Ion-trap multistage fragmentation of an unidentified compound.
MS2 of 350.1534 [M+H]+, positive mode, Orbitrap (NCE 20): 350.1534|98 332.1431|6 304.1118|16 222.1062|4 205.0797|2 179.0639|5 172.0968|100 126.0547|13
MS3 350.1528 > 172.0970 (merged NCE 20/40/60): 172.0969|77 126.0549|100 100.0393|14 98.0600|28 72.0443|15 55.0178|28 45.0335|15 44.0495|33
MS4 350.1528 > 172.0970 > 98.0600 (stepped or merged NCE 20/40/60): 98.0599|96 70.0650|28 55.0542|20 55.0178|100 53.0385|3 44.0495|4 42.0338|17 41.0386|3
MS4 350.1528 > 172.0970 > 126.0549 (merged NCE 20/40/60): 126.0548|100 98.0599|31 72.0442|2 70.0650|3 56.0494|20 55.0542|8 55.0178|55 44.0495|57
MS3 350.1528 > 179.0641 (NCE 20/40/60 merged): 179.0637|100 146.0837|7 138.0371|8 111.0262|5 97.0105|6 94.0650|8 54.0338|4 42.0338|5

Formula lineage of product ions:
C17H24N3O3S+ -(C9H10N2S)-> C8H14NO3+ -(C3H6O2)-> C5H8NO+
C17H24N3O3S+ -(C9H10N2S)-> C8H14NO3+ -(C2H6O)-> C6H8NO2+
C17H24N3O3S+ -(C8H13NO3)-> C9H11N2S+
FORMULA: C17H23N3O3S
SMILES: CCOC(=O)CCC(=O)NCCn1nc(C)c(-c2ccsc2)c1C
